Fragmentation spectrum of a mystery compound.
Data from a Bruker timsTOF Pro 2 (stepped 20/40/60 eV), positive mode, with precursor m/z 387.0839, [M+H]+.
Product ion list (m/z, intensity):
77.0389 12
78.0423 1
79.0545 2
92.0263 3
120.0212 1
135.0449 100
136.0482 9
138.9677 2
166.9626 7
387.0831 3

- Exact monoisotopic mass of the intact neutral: 386.0759
- Calculated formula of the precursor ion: C19H19N2O3S2+
- Main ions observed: 166.9626 C7H3OS2+, 135.0449 C8H7O2+, 77.0389 C6H5+
- formula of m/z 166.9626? C7H3OS2+
- Neutral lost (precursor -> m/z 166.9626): C12H16N2O2
- Diagnostic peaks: 135.0449 = methylenedioxybenzyl or methoxybenzoyl; 77.0389 = phenyl
- Elemental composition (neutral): C19H18N2O3S2
- rdbe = 12
- Does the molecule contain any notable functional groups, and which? amide, methoxy, benzene ring, piperazine, thiophene
- Which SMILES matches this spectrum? COc1ccccc1C(=O)N1CCN(C(=O)c2cc3sccc3s2)CC1
